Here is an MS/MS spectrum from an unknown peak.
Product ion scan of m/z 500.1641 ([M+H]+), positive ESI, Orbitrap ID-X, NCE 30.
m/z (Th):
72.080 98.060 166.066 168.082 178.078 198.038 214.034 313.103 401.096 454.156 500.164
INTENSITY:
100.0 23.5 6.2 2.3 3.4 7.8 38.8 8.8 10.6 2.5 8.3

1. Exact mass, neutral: 499.1553
2. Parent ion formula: C23H26F4N3O3S+
3. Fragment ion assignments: 214.034 C9H9FNO2S+; 98.060 C5H8NO+; 72.080 C4H10N+
4. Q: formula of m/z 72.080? C4H10N+
5. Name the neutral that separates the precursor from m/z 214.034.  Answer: C14H17F3N2O
6. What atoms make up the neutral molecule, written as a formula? C23H25F4N3O3S
7. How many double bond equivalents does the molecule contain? 11
8. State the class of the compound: Organic acids and derivatives > Carboxylic acids and derivatives > Amino acids, peptides, and analogues
9. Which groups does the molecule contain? amide, secondary amine, sulfonamide, benzene ring, pyrrolidine, trifluoromethyl, aryl fluoride
10. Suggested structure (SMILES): O=C(C(Cc1cccc(C(F)(F)F)c1)NS(=O)(=O)c1cc(F)c2c(c1)CCNC2)N1CCCC1
11. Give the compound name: PFI-2
